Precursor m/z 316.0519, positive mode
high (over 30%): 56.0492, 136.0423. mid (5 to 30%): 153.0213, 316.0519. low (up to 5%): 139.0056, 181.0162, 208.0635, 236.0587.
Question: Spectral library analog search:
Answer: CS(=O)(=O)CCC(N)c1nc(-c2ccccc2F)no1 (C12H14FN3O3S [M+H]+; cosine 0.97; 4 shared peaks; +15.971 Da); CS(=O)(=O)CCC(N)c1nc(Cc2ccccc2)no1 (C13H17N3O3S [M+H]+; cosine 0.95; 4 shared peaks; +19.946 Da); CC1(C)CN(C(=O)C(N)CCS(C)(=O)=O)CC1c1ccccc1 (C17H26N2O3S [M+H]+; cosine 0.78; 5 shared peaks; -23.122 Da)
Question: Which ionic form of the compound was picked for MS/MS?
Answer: [M+H]+
Question: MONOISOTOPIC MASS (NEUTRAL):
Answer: 315.0444
Question: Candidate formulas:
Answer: C9H17NO7S2 (-0.1 ppm), C12H14ClN3O3S (+0.6 ppm), C11H6FN9S (-1.5 ppm), C16H11FNO3P (-4.6 ppm), C13H6F5N3O (+4.8 ppm); 35 CHNOPSFCl formulas within 5 ppm
Question: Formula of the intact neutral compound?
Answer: C12H14ClN3O3S
Question: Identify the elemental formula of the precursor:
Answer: C12H15ClN3O3S+
Question: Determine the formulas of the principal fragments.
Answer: 153.0213 C7H6ClN2+, 136.0423 C4H10NO2S+, 56.0492 C3H6N+
Question: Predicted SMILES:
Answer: CS(=O)(=O)CCC(N)c1nc(-c2ccc(Cl)cc2)no1
Question: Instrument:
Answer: Orbitrap ID-X
Question: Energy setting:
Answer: stepped or merged NCE 15/20/60
